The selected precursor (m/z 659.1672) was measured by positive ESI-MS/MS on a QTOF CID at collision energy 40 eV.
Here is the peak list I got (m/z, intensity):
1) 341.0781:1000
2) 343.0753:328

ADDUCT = [2M+Na]+
NEUTRAL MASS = 318.0884
FORMULA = C15H15ClN4O2
